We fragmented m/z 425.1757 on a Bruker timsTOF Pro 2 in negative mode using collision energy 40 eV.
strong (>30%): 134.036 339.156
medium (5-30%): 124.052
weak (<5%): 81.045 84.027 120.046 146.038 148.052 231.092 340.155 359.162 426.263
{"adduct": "[M+HCOO]-", "formula": "C17H22F2N6O2", "rdbe": "9", "smiles": "Cn1cc(C(=O)NCC2CCN(C(=O)c3ccnn3CC(F)F)CC2)cn1"}
